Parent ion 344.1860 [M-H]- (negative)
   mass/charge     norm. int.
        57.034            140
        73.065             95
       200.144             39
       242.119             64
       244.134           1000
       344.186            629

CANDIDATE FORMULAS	C15H28ClN5O2 (+0.4 ppm), C21H28FNS (+1.8 ppm), C20H27NO4 (-2.1 ppm), C13H24FN7O3 (+2.3 ppm); 15 CHNOPSFCl formulas within 5 ppm
FORMULA	C20H27NO4
NEUTRAL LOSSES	C5H8O2 (a Boc group, as isobutene + CO2) to 244.134
RDBE	8
SMILES	CC(C)(C)OC(=O)N1CCC2(CC1)CC(CC(=O)O)c1ccccc12
INSTRUMENT	Orbitrap ID-X, MSn scans merged into one pseudo-MS2
COLLISION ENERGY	NCE 20/40/45/60 merged
